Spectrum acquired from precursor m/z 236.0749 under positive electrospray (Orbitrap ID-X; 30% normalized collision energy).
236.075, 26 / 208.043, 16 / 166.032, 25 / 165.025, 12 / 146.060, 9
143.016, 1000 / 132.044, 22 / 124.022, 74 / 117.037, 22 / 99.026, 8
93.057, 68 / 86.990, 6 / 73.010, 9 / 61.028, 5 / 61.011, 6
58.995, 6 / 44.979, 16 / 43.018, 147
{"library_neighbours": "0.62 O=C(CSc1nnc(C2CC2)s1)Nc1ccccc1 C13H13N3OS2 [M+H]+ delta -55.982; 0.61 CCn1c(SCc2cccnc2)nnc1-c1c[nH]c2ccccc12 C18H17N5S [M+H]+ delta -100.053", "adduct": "[M+H]+", "neutral_mass": "235.0667", "formula": "C12H13NO2S", "precursor_ion": "C12H14NO2S+", "fragments": "143.016 C6H7O2S+, 124.022 C6H6NS+, 93.057 C6H7N+, 43.018 C2H3O+", "smiles": "CC1=C(C(=O)Nc2ccccc2)SCCO1", "name": "Carboxin"}
